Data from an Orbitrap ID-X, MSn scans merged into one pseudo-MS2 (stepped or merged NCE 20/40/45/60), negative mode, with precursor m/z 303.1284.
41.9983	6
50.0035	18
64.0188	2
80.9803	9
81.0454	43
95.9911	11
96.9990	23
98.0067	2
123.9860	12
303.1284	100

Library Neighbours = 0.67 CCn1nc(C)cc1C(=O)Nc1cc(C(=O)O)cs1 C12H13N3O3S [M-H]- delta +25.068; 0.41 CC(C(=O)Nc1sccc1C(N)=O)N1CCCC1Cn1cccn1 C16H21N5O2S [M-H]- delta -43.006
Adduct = [M-H]-
Candidate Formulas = C15H20N4OS (-0.3 ppm), C15H26ClO2P (-0.7 ppm), C14H22ClFN2O2 (+1.0 ppm), C7H22ClFN8S (-1.3 ppm), C12H18F2N4O3 (+3.2 ppm); 17 CHNOPSFCl formulas within 5 ppm
Formula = C15H20N4OS
Fragments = 96.9990 C4H3NS-, 81.0454 C4H5N2-, 50.0035 C3N-
Smiles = Cc1nccn1CC1CCN(C(=O)Nc2cccs2)CC1
